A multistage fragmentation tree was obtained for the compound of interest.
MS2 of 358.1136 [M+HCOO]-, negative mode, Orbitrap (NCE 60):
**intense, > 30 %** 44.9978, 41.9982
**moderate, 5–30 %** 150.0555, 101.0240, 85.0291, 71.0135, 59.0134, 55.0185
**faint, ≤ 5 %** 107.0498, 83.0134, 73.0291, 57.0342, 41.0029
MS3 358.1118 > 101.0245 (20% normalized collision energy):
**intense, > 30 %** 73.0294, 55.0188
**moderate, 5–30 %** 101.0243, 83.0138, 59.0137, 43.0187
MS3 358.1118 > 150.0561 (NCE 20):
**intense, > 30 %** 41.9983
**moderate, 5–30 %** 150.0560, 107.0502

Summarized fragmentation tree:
C15H20NO9- -(C11H15NO6)-> C4H5O3-
C15H20NO9- -(C7H12O7)-> C8H8NO2-
formula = C14H19NO7
name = (2R)-2-phenyl-2-[(2S,3R,4S,5S,6R)-3,4,5-trihydroxy-6-(hydroxymethyl)oxan-2-yl]oxyacetamide
smiles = O=C(N)C(OC1OC(CO)C(O)C(O)C1O)c1ccccc1
